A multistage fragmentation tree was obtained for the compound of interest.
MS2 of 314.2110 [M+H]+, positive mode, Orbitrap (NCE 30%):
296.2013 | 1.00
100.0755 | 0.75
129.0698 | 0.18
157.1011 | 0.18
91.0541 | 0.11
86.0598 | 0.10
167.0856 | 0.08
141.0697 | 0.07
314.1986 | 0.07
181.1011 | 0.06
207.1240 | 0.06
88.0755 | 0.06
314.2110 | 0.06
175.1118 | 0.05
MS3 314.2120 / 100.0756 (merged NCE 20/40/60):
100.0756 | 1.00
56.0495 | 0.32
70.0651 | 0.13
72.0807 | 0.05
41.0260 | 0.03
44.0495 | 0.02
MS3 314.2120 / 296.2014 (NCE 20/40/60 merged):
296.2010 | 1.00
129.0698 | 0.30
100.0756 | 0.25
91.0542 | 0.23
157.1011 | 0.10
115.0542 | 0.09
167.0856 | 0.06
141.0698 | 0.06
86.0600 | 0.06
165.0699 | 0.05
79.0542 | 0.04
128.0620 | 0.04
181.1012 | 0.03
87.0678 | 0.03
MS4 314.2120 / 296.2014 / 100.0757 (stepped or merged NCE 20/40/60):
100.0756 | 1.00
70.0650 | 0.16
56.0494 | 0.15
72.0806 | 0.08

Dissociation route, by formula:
C20H28NO2+, minus C15H18O gives C5H10NO+
C20H28NO2+, minus H2O gives C20H26NO+, minus C15H16 gives C5H10NO+
Formula: C20H27NO2
Smiles: OC(CC#CCN1CCOCC1)(c1ccccc1)C1CCCC1
